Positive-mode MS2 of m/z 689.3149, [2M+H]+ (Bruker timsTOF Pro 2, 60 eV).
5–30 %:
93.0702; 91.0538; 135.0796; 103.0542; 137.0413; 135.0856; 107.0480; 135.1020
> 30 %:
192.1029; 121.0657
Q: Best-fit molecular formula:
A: C19H21FN2O3
Q: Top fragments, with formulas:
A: 107.0480 C7H7O+, 103.0542 C8H7+, 93.0702 C7H9+, 91.0538 C7H7+
Q: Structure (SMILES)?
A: CCNC(=O)COc1cccc(CNC(=O)c2cc(C)ccc2F)c1
